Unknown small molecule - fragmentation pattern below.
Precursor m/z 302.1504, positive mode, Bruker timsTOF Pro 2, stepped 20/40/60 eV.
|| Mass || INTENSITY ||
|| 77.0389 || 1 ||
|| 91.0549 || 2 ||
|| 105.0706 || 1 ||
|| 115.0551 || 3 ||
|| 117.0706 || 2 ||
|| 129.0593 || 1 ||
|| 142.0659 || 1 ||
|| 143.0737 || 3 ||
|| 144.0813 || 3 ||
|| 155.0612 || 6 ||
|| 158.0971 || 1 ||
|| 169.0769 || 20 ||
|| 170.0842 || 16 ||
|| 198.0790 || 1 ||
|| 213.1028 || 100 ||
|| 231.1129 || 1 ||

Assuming [M+H]+, what neutral mass results? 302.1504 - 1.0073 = 301.1431 Da.
31 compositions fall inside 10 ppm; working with C16H19N3O3 (+1.6 ppm; RDBE 9).
The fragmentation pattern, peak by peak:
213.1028 C13H13N2O+, loss of C3H7NO2
170.0842 C11H10N2+, loss of C5H10NO3
169.0769 C11H9N2+, loss of C5H11NO3
Substructures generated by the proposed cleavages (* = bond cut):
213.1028 *C(=O)c1cc(C)n(-c2cc(C)cc(C)c2)n1
Formula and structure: C16H19N3O3; Cc1cc(C)cc(-n2nc(C(=O)OC(C)C(N)=O)cc2C)c1
